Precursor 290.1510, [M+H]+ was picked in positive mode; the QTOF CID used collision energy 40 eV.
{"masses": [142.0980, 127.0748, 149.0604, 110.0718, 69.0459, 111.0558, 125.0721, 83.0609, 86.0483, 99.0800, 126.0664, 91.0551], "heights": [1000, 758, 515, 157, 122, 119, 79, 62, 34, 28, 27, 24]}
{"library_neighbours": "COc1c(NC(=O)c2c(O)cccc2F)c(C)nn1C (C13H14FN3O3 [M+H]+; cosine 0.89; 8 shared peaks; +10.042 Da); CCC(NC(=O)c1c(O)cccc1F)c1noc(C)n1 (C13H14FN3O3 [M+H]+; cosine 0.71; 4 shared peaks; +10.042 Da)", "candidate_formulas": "C13H24NO4P (-2.0 ppm), C14H24ClNO3 (-2.6 ppm), C15H19N3O3 (+3.7 ppm), C10H20ClN7O (+6.7 ppm), C10H19F4N3O2 (+8.2 ppm); 21 CHNOPSFCl formulas within 10 ppm", "formula": "C15H19N3O3", "fragments": "149.0604 C9H9O2+, 142.0980 C6H12N3O+, 110.0718 C5H8N3+", "smiles": "n1(C)nc(C)c(NC(=O)c2ccc(CC)cc2O)c1OC"}
